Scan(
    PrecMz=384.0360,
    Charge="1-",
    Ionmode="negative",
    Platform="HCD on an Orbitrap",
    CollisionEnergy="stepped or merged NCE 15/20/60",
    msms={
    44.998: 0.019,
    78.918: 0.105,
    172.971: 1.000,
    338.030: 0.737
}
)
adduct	[M+HCOO]-
formula	C14H15BrFN3O
fragments	338.030 C14H14BrFN3O-, 78.918 Br-
groups	amide, benzene ring, pyrazole, aryl fluoride, aryl bromide
smiles	Cc1nn(CCC(=O)Nc2ccc(F)cc2)c(C)c1Br
